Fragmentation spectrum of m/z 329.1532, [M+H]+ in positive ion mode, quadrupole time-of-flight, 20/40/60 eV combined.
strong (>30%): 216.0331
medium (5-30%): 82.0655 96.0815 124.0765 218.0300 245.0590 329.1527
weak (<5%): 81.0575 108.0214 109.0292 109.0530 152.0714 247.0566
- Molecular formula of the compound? C15H24N2O4S
- Best-matching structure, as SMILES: Cc1oc(S(=O)(=O)N(C)C)cc1C(=O)N1CC(C)(C)C1(C)C
